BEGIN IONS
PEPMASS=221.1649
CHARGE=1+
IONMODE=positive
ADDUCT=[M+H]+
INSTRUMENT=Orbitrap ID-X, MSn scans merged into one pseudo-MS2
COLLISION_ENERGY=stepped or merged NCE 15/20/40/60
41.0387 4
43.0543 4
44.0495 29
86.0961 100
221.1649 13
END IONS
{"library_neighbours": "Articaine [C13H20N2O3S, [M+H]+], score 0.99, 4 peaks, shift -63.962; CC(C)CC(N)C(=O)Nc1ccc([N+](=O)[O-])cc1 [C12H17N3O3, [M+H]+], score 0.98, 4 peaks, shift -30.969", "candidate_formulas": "C13H20N2O (+0.3 ppm), C10H21FN2O2 (-4.9 ppm)", "formula": "C13H20N2O", "fragments": "86.0961 C5H12N+, 44.0495 C2H6N+, 43.0543 C3H7+, 41.0387 C3H5+", "class": "Carboxylic acids and derivatives / Amino acids, peptides, and analogues", "smiles": "C(C)CNC(C)C(=O)Nc1ccccc1C", "name": "prilocaine"}
